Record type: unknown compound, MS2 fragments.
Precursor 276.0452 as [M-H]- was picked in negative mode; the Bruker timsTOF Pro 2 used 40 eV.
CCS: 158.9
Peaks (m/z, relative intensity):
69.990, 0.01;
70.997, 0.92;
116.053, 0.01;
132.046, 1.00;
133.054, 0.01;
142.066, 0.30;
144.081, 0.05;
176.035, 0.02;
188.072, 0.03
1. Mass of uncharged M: 277.0521
2. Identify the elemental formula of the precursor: C12H10N3O3S-
3. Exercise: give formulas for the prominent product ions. 132.046 C8H6NO-
4. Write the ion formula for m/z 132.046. C8H6NO-
5. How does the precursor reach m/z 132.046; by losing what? C4H4N2O2S
6. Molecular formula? C12H11N3O3S
7. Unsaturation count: 9
8. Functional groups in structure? carboxylic acid, amide, benzene ring
9. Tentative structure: Cc1cc(C(=O)O)ccc1NC(=O)c1snnc1C
